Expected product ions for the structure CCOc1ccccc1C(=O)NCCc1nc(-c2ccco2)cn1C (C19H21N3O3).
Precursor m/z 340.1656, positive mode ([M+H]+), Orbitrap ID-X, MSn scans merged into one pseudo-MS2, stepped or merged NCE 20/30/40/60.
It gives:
340.1653 ... 481, 175.0866 ... 1000, 149.0595 ... 186, 147.0915 ... 172, 146.0837 ... 124, 121.0646 ... 228, 121.0282 ... 175, 103.0541 ... 56, 95.0490 ... 79, 94.0650 ... 520, 65.0385 ... 251, 53.0385 ... 249
